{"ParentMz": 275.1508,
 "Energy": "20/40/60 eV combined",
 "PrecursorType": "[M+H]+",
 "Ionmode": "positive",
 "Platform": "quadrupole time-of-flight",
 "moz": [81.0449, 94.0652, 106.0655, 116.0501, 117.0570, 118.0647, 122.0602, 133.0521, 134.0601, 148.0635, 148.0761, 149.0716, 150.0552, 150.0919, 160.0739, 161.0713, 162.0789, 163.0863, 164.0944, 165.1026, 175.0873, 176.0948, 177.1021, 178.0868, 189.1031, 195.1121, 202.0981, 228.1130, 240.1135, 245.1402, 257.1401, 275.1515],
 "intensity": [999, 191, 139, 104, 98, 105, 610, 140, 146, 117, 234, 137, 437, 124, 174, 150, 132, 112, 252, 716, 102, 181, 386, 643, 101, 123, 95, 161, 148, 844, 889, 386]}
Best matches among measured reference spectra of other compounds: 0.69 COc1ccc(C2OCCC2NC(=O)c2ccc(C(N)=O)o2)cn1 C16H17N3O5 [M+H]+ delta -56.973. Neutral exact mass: 274.1430. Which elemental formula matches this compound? C14H18N4O2. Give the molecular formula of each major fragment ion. 257.1401 C14H17N4O+, 245.1402 C13H17N4O+, 178.0868 C10H12NO2+, 177.1021 C10H13N2O+, 165.1026 C9H13N2O+, 150.0552 C8H8NO2+, 122.0602 C7H8NO+, 81.0449 C4H5N2+. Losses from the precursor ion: H2O (water) to 257.1401; CH2O (formaldehyde) to 245.1402. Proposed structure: COc1ccc(C2OCCC2NCc2cc[nH]n2)cn1.
